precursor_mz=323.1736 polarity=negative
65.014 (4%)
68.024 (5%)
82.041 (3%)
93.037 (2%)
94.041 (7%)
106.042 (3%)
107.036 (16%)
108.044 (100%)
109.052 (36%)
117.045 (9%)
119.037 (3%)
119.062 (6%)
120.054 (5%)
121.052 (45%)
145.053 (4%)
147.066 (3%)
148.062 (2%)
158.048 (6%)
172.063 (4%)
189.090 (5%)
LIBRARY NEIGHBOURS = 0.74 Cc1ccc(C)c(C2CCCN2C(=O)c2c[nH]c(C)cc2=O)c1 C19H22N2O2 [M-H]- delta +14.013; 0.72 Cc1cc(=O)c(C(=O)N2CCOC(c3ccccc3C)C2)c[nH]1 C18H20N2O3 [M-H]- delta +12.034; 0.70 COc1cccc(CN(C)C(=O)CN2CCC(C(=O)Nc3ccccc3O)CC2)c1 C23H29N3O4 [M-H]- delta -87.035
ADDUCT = [M-H]-
CANDIDATE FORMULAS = C16H20N8 (-0.7 ppm), C13H29N2O5P (-1.6 ppm), C12H28N4O4S (-6.9 ppm); 27 CHNOPSFCl formulas within 10 ppm
FORMULA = C16H20N8
PRECURSOR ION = C16H19N8-
FRAGMENTS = 189.090 C8H9N6-; 172.063 C8H6N5-; 158.048 C7H4N5-; 145.053 C7H5N4-; 119.062 C7H7N2-; 117.045 C7H5N2-; 94.041 C4H4N3-; 65.014 C3HN2-
GROUPS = piperidine, imidazole, pyrazole, pyrimidine
SMILES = Cc1cc(N)n(-c2cc(N3CCCCC3c3ncc[nH]3)ncn2)n1
INSTRUMENT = Bruker timsTOF Pro 2
COLLISION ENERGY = 60 eV
CCS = 180.7
